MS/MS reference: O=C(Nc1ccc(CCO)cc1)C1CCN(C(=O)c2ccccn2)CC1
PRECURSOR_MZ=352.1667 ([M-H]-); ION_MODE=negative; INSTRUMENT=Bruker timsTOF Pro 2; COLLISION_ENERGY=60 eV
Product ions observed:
strong (>30%): 118.0651 [C8H8N-] 136.0774 [C8H10NO-]
medium (5-30%): 106.0655 [C7H8N-] 121.0397 [C6H5N2O-]
weak (<5%): 189.1021 [C11H13N2O-]
